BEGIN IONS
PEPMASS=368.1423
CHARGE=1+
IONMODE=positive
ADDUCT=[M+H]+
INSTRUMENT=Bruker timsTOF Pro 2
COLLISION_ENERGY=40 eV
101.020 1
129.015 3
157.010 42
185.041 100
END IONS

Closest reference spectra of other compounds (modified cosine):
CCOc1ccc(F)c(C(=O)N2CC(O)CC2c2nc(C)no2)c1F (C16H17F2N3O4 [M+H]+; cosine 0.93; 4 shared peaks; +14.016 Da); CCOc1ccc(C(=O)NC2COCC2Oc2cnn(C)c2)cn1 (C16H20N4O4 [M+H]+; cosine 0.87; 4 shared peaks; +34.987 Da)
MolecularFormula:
C17H19F2N3O4
Which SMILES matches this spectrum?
C(=O)(c1c(F)ccc(OCC)c1F)N1CC(OC)CC1c1nnc(C)o1
